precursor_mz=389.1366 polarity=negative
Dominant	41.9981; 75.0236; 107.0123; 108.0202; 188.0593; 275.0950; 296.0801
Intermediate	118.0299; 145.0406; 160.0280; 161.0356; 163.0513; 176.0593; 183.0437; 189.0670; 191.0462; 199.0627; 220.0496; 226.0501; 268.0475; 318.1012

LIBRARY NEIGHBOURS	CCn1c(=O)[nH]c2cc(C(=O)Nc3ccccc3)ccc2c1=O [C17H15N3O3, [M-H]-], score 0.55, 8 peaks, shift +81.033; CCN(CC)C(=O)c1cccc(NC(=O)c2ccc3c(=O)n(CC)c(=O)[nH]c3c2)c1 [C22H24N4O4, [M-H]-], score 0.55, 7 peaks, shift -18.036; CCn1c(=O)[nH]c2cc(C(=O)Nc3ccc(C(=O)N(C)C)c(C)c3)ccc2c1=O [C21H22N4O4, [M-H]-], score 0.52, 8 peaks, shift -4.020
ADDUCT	[M-H]-
NEUTRAL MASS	390.1440
FORMULA	C20H18N6O3
PRECURSOR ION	C20H17N6O3-
SMILES	CCn1c(=O)[nH]c2cc(C(=O)Nc3cnn(Cc4cccnc4)c3)ccc2c1=O
INSTRUMENT	Orbitrap ID-X
COLLISION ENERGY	NCE 60
